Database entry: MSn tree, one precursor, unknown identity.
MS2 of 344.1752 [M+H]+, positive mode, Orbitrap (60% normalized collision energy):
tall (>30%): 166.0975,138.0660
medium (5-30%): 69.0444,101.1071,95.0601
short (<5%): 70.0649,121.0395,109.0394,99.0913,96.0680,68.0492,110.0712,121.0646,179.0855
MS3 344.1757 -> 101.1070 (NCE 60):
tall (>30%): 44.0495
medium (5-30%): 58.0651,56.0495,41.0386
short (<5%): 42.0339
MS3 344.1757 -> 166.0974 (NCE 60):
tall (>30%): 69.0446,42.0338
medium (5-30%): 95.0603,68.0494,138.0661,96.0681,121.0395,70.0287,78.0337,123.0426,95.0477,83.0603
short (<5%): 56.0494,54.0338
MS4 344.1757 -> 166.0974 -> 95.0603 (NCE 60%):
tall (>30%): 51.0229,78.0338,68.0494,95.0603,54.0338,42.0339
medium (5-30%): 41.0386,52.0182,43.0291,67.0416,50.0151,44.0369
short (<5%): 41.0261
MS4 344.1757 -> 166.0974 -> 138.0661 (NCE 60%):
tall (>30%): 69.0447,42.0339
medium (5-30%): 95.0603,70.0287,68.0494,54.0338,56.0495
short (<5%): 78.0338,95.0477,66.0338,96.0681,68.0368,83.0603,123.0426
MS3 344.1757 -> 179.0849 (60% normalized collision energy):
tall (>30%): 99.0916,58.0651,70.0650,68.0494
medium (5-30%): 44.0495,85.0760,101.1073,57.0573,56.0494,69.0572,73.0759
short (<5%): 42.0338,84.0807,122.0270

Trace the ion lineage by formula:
C14H26N5O3S+ -(C9H13N3O3S)-> C5H13N2+
C14H26N5O3S+ -(C6H14N2O2S)-> C8H12N3O+ -(C3H5NO)-> C5H7N2+
C14H26N5O3S+ -(C6H14N2O2S)-> C8H12N3O+ -(C2H4)-> C6H8N3O+
C14H26N5O3S+ -(C8H11N3O)-> C6H15N2O2S+
Which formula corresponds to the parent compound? C14H25N5O3S. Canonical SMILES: CCn1nc(C)c(NC(=O)N2CCCN(S(C)(=O)=O)CC2)c1C.
